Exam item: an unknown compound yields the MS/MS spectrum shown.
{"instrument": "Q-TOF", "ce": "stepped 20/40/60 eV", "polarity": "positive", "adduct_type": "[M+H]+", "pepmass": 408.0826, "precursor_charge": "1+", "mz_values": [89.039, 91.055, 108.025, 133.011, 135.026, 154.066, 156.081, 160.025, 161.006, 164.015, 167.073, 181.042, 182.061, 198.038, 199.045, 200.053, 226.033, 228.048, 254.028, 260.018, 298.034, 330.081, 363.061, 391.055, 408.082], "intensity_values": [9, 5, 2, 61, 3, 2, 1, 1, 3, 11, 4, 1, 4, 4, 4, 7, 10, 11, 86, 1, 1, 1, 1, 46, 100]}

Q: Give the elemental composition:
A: C21H14FN3O3S
Q: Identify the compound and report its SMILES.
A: NC(=O)c1cc(NC(=O)c2sc(-c3ccco3)nc2-c2ccccc2)ccc1F
